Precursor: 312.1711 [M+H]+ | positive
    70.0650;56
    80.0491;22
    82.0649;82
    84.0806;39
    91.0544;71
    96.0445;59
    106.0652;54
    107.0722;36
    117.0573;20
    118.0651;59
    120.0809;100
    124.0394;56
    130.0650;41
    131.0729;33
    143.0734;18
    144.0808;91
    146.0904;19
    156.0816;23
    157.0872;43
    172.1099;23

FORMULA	C18H21N3O2
DIAGNOSTIC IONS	91.0544 = benzyl/tropylium; 70.0650 = pyrrolinium (proline/pyrrolidine immonium)
RDBE	10
SMILES	Cc1cc(CC(=O)N2CC3CCCN3Cc3ccccc32)no1
INSTRUMENT	Bruker timsTOF Pro 2
COLLISION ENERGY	60 eV
CCS	166.6
